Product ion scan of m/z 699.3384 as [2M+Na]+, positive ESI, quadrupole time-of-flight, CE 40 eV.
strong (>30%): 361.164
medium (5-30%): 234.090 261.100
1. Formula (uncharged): C19H22N4O2
2. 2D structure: CN(C)Cc1nc(C(C)(C)NC(=O)c2ccc3ccccc3c2)no1
